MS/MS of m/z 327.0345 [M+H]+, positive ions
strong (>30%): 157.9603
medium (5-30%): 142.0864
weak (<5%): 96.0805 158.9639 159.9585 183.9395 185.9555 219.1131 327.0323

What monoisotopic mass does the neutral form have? 326.0266. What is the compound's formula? C13H15BrN2O3. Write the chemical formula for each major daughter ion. 183.9395 C6H3BrNO+, 157.9603 C5H5BrN+, 142.0864 C7H12NO2+. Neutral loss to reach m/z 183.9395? C7H13NO2. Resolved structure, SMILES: CC1CCC(C(=O)O)CN1C(=O)c1ccncc1Br. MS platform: Bruker timsTOF Pro 2. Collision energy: 40 eV.
